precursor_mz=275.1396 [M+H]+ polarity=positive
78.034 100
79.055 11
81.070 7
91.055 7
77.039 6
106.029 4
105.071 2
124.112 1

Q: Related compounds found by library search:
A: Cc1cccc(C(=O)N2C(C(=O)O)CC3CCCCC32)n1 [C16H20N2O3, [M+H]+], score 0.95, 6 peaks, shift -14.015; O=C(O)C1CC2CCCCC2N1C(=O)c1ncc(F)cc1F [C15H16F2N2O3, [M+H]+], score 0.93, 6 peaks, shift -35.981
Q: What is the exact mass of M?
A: 274.1317
Q: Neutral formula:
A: C15H18N2O3
Q: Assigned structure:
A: O=C(O)C1CC2CCCCC2N1C(=O)c1ccccn1
Q: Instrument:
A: Bruker timsTOF Pro 2
Q: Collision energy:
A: 60 eV
Q: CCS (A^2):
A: 161.4
